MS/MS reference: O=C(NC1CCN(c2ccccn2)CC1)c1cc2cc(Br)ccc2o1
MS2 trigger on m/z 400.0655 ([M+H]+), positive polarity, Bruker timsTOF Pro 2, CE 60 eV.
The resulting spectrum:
78.034	29
80.050	2
107.061	100
116.050	3
119.060	3
132.069	3
133.077	25
146.084	3
159.092	3
161.108	6
222.939	5
Ion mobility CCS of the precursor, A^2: 193.5
